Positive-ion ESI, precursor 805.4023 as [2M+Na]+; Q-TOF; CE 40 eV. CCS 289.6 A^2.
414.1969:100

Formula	C21H27F2N3O2
